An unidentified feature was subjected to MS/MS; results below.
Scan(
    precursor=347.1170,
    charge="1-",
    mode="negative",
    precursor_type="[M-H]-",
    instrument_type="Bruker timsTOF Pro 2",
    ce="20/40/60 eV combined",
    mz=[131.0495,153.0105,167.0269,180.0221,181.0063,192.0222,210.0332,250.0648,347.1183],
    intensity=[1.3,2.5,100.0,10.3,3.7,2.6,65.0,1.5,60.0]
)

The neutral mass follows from [M-H]- as 347.1170 + 1.0073 = 348.1243 Da.
Elemental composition C18H21ClN2O3 (+0.6 ppm, RDBE 9), picked from 88 formulas within 10 ppm.
Consistent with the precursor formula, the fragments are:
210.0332 C10H9ClNO2-, loss of C8H11NO
181.0063 C9H6ClO2-, loss of C9H14N2O
180.0221 C9H7ClNO-, loss of C9H13NO2
167.0269 C9H8ClO-, loss of C9H12N2O2
Substructure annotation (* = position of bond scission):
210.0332 *NC(=O)C1COc2ccc(Cl)cc2C1
167.0269 *C1COc2ccc(Cl)cc2C1
Confirmed: Cc1noc(C)c1C(C)(C)NC(=O)C1COc2ccc(Cl)cc2C1 (C18H21ClN2O3).
Closely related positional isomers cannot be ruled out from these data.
